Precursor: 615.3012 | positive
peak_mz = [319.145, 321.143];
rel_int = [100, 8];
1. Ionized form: [2M+Na]+
2. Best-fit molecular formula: C15H24N2O2S
3. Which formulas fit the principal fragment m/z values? 319.145 C15H24N2NaO2S+
4. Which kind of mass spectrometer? Bruker timsTOF Pro 2
5. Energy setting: 40 eV
6. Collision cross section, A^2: 244.4
